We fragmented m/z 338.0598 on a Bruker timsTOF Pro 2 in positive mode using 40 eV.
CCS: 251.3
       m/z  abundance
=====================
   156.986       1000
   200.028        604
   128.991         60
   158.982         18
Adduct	[M+H]+
Formula	C16H13ClFNO4
Rdbe	10
Groups	amide, benzene ring, aryl fluoride, aryl chloride
Smiles	O=C(NCCOc1ccc2c(c1)OCO2)c1ccc(F)cc1Cl
Name	N-[2-(1,3-dioxaindan-5-yloxy)ethyl]-2-chloro-4-fluorobenzamide
